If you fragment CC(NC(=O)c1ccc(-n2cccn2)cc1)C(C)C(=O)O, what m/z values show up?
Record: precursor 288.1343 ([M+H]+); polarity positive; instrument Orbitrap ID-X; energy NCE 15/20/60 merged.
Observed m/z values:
(171.0553,100)
(143.0600,30)
(270.1239,16)
(116.0491,16)
(189.0659,11)
(134.0597,10)
(142.0523,7)
(288.1344,6)
